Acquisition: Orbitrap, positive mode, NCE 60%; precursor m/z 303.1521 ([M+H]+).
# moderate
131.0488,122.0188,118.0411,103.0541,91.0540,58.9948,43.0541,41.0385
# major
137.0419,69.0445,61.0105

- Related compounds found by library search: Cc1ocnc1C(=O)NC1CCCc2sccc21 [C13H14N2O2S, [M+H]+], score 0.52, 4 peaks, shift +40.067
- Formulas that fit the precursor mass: C17H22N2OS (-1.5 ppm), C11H21F3N2O4 (-1.7 ppm), C10H19FN8S (+3.6 ppm); 16 CHNOPSFCl formulas within 5 ppm
- Based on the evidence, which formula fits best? C17H22N2OS
- What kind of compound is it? Benzenoids > Phenol ethers
- Structure, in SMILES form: CCCCCOc1ccccc1C(=CSC)n1ccnc1
- Name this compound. Neticonazole
